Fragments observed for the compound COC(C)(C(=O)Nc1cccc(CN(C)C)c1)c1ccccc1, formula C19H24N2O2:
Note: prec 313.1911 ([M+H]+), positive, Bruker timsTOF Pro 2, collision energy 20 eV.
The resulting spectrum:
313.1917: 28 "C19H25N2O2+" | 281.1654: 36 "C18H21N2O+" | 268.1341: 10 "C17H18NO2+" | 253.1705: 10 "C17H21N2+" | 236.1076: 100 "C16H14NO+" | 223.1122: 8 "C16H15O+" | 221.0842: 6 "C15H11NO+" | 218.0973: 3 "C16H12N+" | 208.1126: 6 "C15H14N+" | 194.0977: 5 "C14H12N+" | 193.0991: 4
